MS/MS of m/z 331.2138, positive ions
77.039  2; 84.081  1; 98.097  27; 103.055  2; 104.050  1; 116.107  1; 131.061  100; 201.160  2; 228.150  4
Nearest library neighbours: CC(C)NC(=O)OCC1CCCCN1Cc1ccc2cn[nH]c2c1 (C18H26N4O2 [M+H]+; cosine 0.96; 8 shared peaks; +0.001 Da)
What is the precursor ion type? [M+H]+
Neutral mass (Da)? 330.2056
Formula: C18H26N4O2
Structural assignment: CCCNC(=O)OCC1CCCCN1Cc1ccc2cn[nH]c2c1
Which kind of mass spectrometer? Bruker timsTOF Pro 2
Energy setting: 40 eV
Collision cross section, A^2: 182.0
